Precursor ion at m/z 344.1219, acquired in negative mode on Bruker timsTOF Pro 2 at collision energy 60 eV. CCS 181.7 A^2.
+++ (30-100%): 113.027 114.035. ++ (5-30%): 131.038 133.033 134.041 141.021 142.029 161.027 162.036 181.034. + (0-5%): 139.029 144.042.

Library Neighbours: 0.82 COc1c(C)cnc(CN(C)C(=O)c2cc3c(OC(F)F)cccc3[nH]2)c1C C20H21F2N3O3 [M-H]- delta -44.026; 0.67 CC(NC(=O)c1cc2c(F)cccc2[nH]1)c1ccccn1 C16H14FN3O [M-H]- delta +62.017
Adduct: [M-H]-
Candidate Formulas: C18H17F2N3O2 (+0.8 ppm), C8H24ClN9S2 (+2.1 ppm), C8H18F3N9OS (-4.4 ppm), C14H23ClF3NO3 (-7.8 ppm), C17H19N3O5 (-9.5 ppm); 66 CHNOPSFCl formulas within 10 ppm
Formula: C18H17F2N3O2
Smiles: CC(c1ccccn1)N(C)C(=O)c1cc2c(OC(F)F)cccc2[nH]1
